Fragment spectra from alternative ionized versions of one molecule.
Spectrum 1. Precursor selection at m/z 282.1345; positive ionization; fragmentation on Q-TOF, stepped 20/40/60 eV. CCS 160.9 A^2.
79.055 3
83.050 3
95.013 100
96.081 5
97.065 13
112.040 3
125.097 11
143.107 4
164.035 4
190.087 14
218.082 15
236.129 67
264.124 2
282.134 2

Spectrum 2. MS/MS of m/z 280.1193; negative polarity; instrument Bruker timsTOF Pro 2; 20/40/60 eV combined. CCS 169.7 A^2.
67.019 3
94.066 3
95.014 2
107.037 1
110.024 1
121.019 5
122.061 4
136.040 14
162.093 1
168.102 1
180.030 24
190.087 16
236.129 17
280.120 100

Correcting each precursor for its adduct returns 281.1272 from 282.1345 as [M+H]+, 281.1266 from 280.1193 as [M-H]-.
1. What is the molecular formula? C14H19NO5
2. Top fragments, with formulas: from the [M+H]+ precursor, 236.129 C13H18NO3+, 218.082 C12H12NO3+, 190.087 C11H12NO2+, 97.065 C6H9O+, 95.013 C5H3O2+
3. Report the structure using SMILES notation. CCOC1CC(NC(=O)c2ccco2)(C(=O)O)C1(C)C
